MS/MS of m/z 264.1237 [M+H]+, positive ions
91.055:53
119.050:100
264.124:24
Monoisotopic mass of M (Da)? 263.1158. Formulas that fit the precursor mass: C7H17N7O2S (-0.1 ppm), C14H17NO4 (+2.5 ppm), C12H19F2NOS (+3.4 ppm), C5H16F3N7S (+9.2 ppm); 15 CHNOPSFCl formulas within 10 ppm. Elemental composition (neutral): C14H17NO4. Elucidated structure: Cc1ccccc1C(=O)N1CCC(O)(C(=O)O)CC1. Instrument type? Bruker timsTOF Pro 2. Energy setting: 20/40/60 eV combined. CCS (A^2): 158.7.
